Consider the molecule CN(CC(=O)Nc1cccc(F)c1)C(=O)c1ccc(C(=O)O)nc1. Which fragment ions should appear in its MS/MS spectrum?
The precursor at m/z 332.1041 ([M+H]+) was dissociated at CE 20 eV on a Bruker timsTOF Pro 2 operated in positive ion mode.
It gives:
mass_to_charge = [150.019, 193.061, 215.062, 221.056, 258.104, 286.099, 314.094, 332.105];
h = [223, 475, 999, 403, 344, 105, 343, 223];
